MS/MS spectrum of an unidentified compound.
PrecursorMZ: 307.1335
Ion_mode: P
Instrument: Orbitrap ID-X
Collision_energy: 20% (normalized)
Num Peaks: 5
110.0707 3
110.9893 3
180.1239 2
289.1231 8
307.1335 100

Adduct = [M+H]+
Formula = C13H18N6OS
Smiles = CN(C)c1nc(CNC(=O)c2ccsc2)nc(N(C)C)n1
